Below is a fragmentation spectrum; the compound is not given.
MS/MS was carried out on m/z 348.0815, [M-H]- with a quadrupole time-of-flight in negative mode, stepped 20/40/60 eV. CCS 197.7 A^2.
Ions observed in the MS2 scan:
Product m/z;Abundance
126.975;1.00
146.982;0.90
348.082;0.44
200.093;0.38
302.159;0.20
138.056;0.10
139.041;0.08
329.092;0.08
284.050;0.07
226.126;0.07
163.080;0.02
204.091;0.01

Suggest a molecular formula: C15H18ClF2NO4. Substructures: amide; alcohol; benzene ring; aryl fluoride; aryl chloride. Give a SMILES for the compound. O=C(NCC1(OCCO)CCOCC1)c1cc(F)c(Cl)cc1F.
